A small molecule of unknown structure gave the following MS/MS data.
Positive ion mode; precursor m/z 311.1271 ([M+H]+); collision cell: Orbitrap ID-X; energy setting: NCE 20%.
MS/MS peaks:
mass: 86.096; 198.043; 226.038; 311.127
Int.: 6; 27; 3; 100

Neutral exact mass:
310.1197
Parent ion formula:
C14H20ClN4O2+
Major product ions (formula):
226.038 C9H9ClN3O2+, 198.043 C8H9ClN3O+, 86.096 C5H12N+
Fragment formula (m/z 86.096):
C5H12N+
Losses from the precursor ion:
C5H11N (piperidine) to 226.038
Molecular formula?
C14H19ClN4O2
Unsaturation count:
7
Groups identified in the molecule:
amide, piperidine, morpholine, pyrimidine, aryl chloride
Any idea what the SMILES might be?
O=C(C1CN(c2ncc(Cl)cn2)CCO1)N1CCCCC1
